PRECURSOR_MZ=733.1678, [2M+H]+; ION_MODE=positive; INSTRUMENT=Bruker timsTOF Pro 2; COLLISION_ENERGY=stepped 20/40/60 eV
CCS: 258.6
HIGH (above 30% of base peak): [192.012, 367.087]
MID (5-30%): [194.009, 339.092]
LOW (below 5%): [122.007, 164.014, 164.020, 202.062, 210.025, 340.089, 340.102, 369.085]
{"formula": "C18H14N4O3S", "smiles": "Cc1ccc(-c2nnco2)cc1NC(=O)c1nc(-c2cccs2)oc1C"}
